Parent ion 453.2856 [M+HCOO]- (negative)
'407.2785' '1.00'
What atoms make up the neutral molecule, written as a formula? C24H40O5
Assign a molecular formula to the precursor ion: C25H41O7-
Which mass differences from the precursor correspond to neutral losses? CH2O2 (formic acid from the adduct) to 407.2785
Pathway/superclass/class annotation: Terpenoids / Steroids / Cholane steroids
Can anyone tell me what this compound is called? cholic acid
Suggested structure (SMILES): CC(CCC(=O)O)C1CCC2C3C(O)CC4CC(O)CCC4(C)C3CC(O)C12C
Instrument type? Orbitrap ID-X
Energy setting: NCE 15%
